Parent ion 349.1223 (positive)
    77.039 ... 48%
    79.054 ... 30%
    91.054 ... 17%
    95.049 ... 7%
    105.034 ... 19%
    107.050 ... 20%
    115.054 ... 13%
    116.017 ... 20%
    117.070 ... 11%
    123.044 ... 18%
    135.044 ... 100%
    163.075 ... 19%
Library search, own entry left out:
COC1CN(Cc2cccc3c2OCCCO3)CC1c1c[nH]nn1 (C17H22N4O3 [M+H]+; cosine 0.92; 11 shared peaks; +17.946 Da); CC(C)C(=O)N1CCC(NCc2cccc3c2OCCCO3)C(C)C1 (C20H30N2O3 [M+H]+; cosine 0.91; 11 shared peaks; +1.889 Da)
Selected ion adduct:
[M+H]+
Q: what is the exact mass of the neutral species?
348.1144
Determine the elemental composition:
C17H20N2O4S
Identify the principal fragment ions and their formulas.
135.044 C8H7O2+, 79.054 C6H7+, 77.039 C6H5+
Precursor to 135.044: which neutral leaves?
C9H14N2O2S
Substructure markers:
91.054 = benzyl/tropylium, 77.039 = phenyl
Tentative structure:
Cc1csc(=O)n1CCC(=O)NCc1cccc2c1OCCCO2
MS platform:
Bruker timsTOF Pro 2
CE:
60 eV
Collision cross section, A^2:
183.3
